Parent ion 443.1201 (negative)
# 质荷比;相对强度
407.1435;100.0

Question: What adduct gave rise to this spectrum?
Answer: [M+Cl]-
Question: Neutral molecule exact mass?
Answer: 408.1508
Question: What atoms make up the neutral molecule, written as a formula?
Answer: C23H24N2O3S
Question: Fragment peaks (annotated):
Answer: 407.1435 C23H23N2O3S-
Question: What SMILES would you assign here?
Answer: CS(=O)(=O)c1cccc(NC(=O)N2CCC(c3cccc4ccccc34)CC2)c1
Question: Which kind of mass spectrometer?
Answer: Orbitrap ID-X
Question: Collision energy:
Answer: NCE 15/20/60 merged
